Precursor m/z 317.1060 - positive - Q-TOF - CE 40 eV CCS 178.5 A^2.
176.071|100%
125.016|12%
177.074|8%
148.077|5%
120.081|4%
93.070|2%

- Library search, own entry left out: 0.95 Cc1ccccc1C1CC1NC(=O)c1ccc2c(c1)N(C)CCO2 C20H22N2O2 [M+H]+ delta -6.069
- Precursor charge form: [M+H]+
- What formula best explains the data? C17H17ClN2O2
- Structural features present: amide, benzene ring, pyridine, aryl chloride
- What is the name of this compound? N-[(3-chlorophenyl)methyl]-2-oxo-1,2,5,6,7,8-hexahydroquinoline-3-carboxamide
- Write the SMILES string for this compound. O=C(NCc1cccc(Cl)c1)c1cc2c([nH]c1=O)CCCC2
